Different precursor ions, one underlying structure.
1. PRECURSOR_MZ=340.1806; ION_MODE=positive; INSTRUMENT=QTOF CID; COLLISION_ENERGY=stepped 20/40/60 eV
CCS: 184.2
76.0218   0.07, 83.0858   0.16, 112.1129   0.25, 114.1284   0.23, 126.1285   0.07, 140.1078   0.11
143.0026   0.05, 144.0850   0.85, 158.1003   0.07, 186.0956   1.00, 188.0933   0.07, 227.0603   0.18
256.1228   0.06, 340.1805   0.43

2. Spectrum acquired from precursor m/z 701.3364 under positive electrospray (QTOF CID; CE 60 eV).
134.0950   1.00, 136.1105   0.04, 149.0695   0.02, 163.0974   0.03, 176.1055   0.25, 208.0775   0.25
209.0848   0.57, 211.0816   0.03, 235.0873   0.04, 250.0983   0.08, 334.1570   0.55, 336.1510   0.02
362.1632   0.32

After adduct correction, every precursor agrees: 339.1733 from 340.1806 as [M+H]+, 339.1736 from 701.3364 as [2M+Na]+.
FORMULA: C15H25N5O2S
FRAGMENTS: from the [M+H]+ precursor, 227.0603 C8H11N4O2S+; 186.0956 C9H16NOS+; 144.0850 C7H14NS+; 114.1284 C7H16N+; 112.1129 C7H14N+
SMILES: CC1CC(C)CN(C(=O)CSc2nnnn2C2CCOCC2)C1
